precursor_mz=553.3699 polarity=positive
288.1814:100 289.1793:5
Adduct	[2M+Na]+
Neutral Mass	265.1903
Formula	C13H23N5O
Rdbe	5
Instrument	Bruker timsTOF Pro 2
Collision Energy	20 eV
Ccs	260.5
